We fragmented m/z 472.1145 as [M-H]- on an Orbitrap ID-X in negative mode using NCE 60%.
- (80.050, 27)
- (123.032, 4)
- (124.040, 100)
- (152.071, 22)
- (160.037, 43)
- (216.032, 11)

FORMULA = C20H22F3N3O5S
GROUPS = ester; amide; sulfonamide; benzene ring; pyrrolidine; trifluoromethyl
NAME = ETHYL 1-METHYL-4-[(2-{[3-(TRIFLUOROMETHYL)PHENYL]CARBAMOYL}PYRROLIDIN-1-YL)SULFONYL]-1H-PYRROLE-2-CARBOXYLATE
SMILES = CCOC(=O)c1cc(S(=O)(=O)N2CCCC2C(=O)Nc2cccc(C(F)(F)F)c2)cn1C
